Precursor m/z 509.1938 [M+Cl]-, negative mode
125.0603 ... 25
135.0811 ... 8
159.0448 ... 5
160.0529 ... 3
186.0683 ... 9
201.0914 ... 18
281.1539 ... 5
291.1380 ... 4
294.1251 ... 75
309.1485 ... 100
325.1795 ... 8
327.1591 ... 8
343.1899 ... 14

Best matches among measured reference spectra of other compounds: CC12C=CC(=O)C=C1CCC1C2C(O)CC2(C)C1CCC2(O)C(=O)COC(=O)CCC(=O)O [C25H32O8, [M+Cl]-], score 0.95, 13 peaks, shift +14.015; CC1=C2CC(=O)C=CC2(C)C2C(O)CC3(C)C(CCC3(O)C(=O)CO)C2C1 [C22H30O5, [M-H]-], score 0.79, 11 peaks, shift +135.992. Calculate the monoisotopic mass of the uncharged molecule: 474.2254. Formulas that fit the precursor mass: C17H31ClF4N8O (-0.3 ppm), C26H34O8 (-2.0 ppm), C24H33F3O6 (+3.1 ppm), C25H32F2N4OS (-4.4 ppm), C19H31F5N4O4 (-4.5 ppm); 97 CHNOPSFCl formulas within 5 ppm. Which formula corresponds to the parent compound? C26H34O8. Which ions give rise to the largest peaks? 294.1251 C19H18O3-, 291.1380 C20H19O2-, 281.1539 C19H21O2-, 201.0914 C13H13O2-, 186.0683 C12H10O2-, 159.0448 C10H7O2-, 135.0811 C9H11O-, 125.0603 C7H9O2-. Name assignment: Methylprednisolone hemisuccinate. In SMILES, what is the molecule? O(CC(=O)C1(O)CCC2C3CC(C)C4=CC(=O)C=CC4(C)C3C(O)CC21C)C(=O)CCC(=O)O. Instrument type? Orbitrap ID-X. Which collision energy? NCE 60.
